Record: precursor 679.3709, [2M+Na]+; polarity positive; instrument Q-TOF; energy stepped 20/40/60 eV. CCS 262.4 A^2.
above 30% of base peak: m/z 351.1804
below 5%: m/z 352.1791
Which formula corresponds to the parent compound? C18H24N4O2
